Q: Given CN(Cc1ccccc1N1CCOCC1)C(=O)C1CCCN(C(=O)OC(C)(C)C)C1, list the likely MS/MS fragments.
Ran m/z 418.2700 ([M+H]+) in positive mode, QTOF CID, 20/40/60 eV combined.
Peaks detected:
[91.0546, 2.1%] C7H7+
[117.0577, 2.5%] C8H7N+
[118.0656, 8.3%] C8H8N+
[120.0811, 4.4%] C8H10N+
[131.0733, 3.4%] C9H9N+
[132.0809, 2.8%] C9H10N+
[133.0887, 2.9%] C9H11N+
[134.0963, 2.1%] C9H12N+
[146.0969, 16.3%] C10H12N+
[148.1127, 14.5%] C10H14N+
[176.1076, 100.0%] C11H14NO+
[362.2082, 56.4%] C19H28N3O4+
[418.2707, 9.2%] C23H36N3O4+
CCS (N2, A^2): 199.2
